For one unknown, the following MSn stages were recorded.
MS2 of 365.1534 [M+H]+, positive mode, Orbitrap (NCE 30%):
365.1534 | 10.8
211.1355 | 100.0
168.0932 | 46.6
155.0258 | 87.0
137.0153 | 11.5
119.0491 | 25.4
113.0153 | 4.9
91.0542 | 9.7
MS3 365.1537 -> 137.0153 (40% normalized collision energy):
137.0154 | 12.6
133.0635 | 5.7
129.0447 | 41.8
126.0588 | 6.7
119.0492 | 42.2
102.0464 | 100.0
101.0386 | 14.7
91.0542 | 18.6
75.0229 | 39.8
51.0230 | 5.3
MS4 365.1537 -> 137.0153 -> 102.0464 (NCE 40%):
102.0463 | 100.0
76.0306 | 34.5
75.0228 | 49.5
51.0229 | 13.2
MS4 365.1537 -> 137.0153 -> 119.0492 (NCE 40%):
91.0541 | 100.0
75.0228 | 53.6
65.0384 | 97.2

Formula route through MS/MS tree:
C18H23ClFN4O+ -(C10H17FN4O)-> C8H6Cl+ -(Cl)-> C8H6+
Based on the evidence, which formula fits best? C18H22ClFN4O. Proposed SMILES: CCc1ncnc(N2CCN(C(CO)c3ccc(Cl)cc3)CC2)c1F.
